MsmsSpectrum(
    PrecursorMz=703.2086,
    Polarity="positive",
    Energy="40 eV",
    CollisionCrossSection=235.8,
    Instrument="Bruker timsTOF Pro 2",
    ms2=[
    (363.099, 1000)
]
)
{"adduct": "[2M+Na]+", "formula": "C15H20N2O5S", "rdbe": "7"}
